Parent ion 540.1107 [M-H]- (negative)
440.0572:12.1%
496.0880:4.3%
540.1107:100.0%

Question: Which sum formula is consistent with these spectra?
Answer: C27H26BrF2N3O2
Question: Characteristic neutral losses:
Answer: C5H8O2 (a Boc group, as isobutene + CO2) to 440.0572
Question: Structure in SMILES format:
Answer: CC(C)(C)OC(=O)N1CC2(CC2)CC1c1ncc(-c2ccc3c(c2)C(F)(F)c2cc(Br)ccc2-3)[nH]1
Question: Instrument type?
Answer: Orbitrap ID-X
Question: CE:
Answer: NCE 20%
